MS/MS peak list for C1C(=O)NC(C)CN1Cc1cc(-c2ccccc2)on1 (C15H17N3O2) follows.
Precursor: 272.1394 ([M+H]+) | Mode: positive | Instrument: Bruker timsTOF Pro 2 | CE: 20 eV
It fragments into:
strong (>30%): 99.092 187.087 244.145
medium (5-30%): 127.087 201.103 215.119 272.140
weak (<5%): 105.034 160.076
